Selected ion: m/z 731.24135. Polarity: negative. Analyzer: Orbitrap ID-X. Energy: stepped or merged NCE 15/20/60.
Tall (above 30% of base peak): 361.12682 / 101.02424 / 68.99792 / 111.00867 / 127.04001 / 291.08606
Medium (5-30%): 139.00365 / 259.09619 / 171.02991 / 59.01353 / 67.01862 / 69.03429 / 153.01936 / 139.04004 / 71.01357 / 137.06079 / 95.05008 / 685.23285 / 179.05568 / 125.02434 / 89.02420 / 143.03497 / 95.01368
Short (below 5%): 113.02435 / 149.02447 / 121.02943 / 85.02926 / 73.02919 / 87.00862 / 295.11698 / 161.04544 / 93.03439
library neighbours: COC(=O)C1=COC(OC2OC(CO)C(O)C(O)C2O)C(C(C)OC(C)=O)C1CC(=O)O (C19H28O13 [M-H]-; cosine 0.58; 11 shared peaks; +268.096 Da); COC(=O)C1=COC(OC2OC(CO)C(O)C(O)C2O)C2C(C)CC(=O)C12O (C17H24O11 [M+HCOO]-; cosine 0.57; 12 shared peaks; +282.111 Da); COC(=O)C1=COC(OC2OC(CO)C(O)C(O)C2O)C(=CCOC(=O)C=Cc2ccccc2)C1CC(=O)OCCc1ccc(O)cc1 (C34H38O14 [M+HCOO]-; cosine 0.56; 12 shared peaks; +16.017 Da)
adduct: [M+HCOO]-
neutral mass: 686.2422
formula: C31H42O17
diagnostic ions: 59.01353 = acetate or sugar cross-ring ion
class: Lipids and lipid-like molecules > Prenol lipids > Terpene glycosides
np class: Terpenoids > Monoterpenoids > Secoiridoid monoterpenoids
smiles: CC=C1C(OC2OC(COC3OC(CO)C(O)C(O)C3O)C(O)C(O)C2O)OC=C(C(=O)OC)C1CC(=O)OCCc1ccc(O)cc1
name: Excelside b
reported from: Fraxinus excelsior, Fraxinus angustifolia
